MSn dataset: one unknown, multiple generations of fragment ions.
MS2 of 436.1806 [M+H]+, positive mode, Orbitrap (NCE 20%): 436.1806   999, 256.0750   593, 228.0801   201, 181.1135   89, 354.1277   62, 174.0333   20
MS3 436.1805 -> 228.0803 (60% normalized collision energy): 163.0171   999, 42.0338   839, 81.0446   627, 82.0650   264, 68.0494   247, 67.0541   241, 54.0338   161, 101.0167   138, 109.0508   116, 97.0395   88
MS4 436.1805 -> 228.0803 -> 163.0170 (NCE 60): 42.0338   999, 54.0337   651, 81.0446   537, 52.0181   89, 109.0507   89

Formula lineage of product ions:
C20H27FN5O3S+ -(C11H13FN2O)-> C9H14N3O2S+
Neutral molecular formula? C20H26FN5O3S. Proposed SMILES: Cn1cnc(S(=O)(=O)N2CCC(C(=O)N3CCN(c4ccc(F)cc4)CC3)CC2)c1. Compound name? 1-(4-FLUOROPHENYL)-4-{1-[(1-METHYL-1H-IMIDAZOL-4-YL)SULFONYL]PIPERIDINE-4-CARBONYL}PIPERAZINE.
